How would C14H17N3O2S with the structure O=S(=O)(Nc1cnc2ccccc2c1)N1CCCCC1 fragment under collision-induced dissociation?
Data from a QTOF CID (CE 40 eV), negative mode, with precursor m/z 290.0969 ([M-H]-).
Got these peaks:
141.0455:35 142.0533:100 206.0159:5 290.0970:19
